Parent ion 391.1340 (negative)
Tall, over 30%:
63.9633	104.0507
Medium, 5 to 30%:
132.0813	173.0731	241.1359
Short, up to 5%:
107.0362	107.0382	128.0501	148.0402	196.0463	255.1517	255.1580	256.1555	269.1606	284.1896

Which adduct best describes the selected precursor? [M-H]-
Suggest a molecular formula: C19H24N2O5S
Index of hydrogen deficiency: 9
Give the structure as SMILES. O=C(O)C1CC2CCCCC2N1C(=O)c1ccc(N2CCCS2(=O)=O)cc1
Instrument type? Bruker timsTOF Pro 2
CE: 60 eV
Collision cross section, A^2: 197.1
